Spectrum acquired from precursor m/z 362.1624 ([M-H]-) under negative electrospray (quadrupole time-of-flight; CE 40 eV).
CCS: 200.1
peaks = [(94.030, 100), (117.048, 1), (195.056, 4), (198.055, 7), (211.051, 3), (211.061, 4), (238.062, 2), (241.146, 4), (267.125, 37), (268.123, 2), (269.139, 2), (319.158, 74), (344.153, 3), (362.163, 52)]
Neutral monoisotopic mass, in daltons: 363.1695. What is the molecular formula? C20H21N5O2. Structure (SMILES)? O=C(Nc1ccc(-c2nnc3n2CCCCCC3)cc1)c1ccc(=O)[nH]c1.
